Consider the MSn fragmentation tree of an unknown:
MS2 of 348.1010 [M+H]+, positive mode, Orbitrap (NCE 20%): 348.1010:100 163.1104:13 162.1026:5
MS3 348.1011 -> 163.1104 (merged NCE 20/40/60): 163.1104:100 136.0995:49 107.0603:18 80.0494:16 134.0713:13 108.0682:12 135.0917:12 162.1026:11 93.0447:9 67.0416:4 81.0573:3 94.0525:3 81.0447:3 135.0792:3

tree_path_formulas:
C16H18N3O4S+ -(C7H5O4S)-> C9H13N3+
Formula: C16H17N3O4S
Smiles: c1cc(N2CCCC2)ncc1NS(=O)(=O)c1cccc2c1OCO2
